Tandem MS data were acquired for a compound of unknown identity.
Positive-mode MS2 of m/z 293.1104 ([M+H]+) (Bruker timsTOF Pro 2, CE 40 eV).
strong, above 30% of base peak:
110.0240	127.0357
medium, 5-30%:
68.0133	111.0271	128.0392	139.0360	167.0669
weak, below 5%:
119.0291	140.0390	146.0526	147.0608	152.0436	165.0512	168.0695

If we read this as [M+H]+, the neutral should be 293.1104 - 1.0073 = 292.1031 Da.
10 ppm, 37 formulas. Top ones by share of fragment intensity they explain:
C12H15F3N2O3 -1.2 ppm, 92%
C15H14F2N2O2 +2.7 ppm, 97%
C9H16N4O7 +4.2 ppm, 92%
C12H18F2N2O2S -8.8 ppm, 95%
best_formula=C15H14F2N2O2 ppm_error=+2.7 rdbe=9
Assigned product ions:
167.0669 C10H9F2+, loss of C5H6N2O2
165.0512 C10H7F2+, loss of C5H8N2O2
152.0436 C9H6F2+, loss of C6H9N2O2
147.0608 C10H8F+, loss of C5H7FN2O2
139.0360 C8H5F2+, loss of C7H10N2O2
127.0357 C7H5F2+, loss of C8H10N2O2
110.0240 C5H4NO2+, loss of C10H11F2N
68.0133 C3H2NO+, loss of C12H13F2NO
Fragment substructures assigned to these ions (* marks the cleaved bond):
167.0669 *CC1(c2ccc(F)cc2F)CC1
165.0512 *CC1(c2ccc(F)cc2F)CC1
152.0436 *C1(c2ccc(F)cc2F)CC1
110.0240 *C(=O)c1ncoc1C
These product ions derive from c1(C2(CNC(=O)c3ncoc3C)CC2)ccc(F)cc1F, molecular formula C15H14F2N2O2.
